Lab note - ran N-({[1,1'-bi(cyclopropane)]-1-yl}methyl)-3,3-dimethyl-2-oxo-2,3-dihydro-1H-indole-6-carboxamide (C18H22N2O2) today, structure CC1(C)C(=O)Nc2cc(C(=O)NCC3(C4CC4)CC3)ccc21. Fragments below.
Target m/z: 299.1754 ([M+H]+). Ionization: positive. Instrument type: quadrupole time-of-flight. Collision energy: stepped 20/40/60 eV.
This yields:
strong (>30%): 160.0762 [C10H10NO+] 188.0715 [C11H10NO2+]
medium (5-30%): 117.0577 [C8H7N+] 132.0811 [C9H10N+] 145.0528 [C9H7NO+] 299.1759 [C18H23N2O2+]
weak (<5%): 95.0859 [C7H11+] 105.0703 115.0547 [C9H7+] 131.0732 [C9H9N+] 173.0474 [C10H7NO2+]
Ion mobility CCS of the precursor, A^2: 178.0
